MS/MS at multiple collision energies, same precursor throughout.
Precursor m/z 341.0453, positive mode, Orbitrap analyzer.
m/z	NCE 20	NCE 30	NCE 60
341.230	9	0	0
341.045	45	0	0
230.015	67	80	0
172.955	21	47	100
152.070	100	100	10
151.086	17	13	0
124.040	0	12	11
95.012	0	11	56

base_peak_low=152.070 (C8H10NO2+); base_peak_high=172.955 (C7H3Cl2O+)
1. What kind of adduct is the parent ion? [M+H]+
2. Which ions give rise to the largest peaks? 172.955 C7H3Cl2O+, 152.070 C8H10NO2+, 151.086 C8H11N2O+, 124.040 C6H6NO2+, 95.012 C5H3O2+
3. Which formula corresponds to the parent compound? C15H14Cl2N2O3
4. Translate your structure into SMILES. O=C(NCCCNC(=O)c1cc(Cl)ccc1Cl)c1ccco1
